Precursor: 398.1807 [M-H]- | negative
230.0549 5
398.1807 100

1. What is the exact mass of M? 399.1882
2. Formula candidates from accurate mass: C20H30FNO4S (0.0 ppm), C18H24F3N5O2 (-0.6 ppm), C23H29NO3S (+2.9 ppm), C15H25F4N5O3 (-3.4 ppm); 38 CHNOPSFCl formulas within 5 ppm
3. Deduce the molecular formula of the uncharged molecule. C18H24F3N5O2
4. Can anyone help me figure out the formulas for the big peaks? 230.0549 C9H7F3N3O-
5. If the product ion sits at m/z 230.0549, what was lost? C9H16N2O
6. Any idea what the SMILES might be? O=C(Nc1cn(CC(F)(F)F)nc1C1CC1)N1CCC(N2CCCC2=O)CC1
7. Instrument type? Orbitrap ID-X
8. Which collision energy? NCE 20
